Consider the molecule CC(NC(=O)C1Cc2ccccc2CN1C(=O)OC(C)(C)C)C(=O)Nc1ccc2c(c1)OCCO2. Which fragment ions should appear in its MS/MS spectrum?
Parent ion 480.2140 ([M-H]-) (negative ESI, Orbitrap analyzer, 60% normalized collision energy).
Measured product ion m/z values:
Dominant (> 30 %): 201.0662 [C11H9N2O2-]
Intermediate (5–30 %): 41.9980 [CNO-], 115.0546 [C9H7-], 122.0241 [C6H4NO2-]
Minor (≤ 5 %): 149.0111 [C7H3NO3-], 158.0602 [C10H8NO-], 193.0610 [C9H9N2O3-], 199.0504 [C11H7N2O2-], 221.0928 [C11H13N2O3-]
